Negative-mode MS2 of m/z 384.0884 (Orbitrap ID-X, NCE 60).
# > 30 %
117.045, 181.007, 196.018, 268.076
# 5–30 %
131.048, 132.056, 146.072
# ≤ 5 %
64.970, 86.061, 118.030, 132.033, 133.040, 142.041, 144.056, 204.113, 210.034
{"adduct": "[M+Cl]-", "neutral_mass": "349.1209", "precursor_ion": "C15H19ClN5O3S-", "fragments": "268.076 C11H14N3O3S-, 196.018 C7H6N3O2S-, 181.007 C7H5N2O2S-, 117.045 C7H5N2-", "formula": "C15H19N5O3S", "rdbe": "9", "groups": "alcohol; aniline nitrogen; nitrile; sulfonamide; benzene ring; pyrazole", "smiles": "c1cc(CNc2cc(C#N)ccc2S(=O)(=O)NCC(C)(C)O)[nH]n1"}
